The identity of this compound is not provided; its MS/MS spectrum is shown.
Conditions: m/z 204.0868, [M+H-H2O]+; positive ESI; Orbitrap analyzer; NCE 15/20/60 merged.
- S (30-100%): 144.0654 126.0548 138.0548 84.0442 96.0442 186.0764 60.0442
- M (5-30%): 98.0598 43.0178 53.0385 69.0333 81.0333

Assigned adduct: [M+H-H2O]+. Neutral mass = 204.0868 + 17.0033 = 221.0901 Da.
5 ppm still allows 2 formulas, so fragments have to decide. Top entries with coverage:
C8H15NO6 +0.7 ppm, 85%
C9H19NOS2 -3.2 ppm, 3%
C8H15NO6 accounts for m/z 144.0654 as C6H10NO3+, something the runner-up C9H19NOS2 cannot do.
Top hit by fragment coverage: C8H15NO6 [+0.7 ppm, RDBE 2]
Assigned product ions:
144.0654 C6H10NO3+, loss of C2H4O2
138.0548 C7H8NO2+, loss of CH6O3
126.0548 C6H8NO2+, loss of C2H6O3
96.0442 C5H6NO+, loss of C3H8O4
84.0442 C4H6NO+, loss of C4H8O4
Compound: CC(=O)NC1C(O)OC(CO)C(O)C1O; Formula: C8H15NO6
Compound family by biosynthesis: Carbohydrates; Aminosugars and aminoglycosides; Aminosugars
